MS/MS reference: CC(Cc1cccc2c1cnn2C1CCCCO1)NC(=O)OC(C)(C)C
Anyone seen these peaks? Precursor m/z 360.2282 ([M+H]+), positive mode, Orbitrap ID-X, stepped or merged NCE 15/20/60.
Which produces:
(57.070,4%) "C4H9+", (85.065,13%) "C5H9O+", (131.060,28%) "C8H7N2+", (133.076,7%) "C8H9N2+", (159.092,34%) "C10H11N2+", (220.108,100%) "C11H14N3O2+", (276.171,15%) "C15H22N3O2+", (304.166,4%) "C16H22N3O3+"
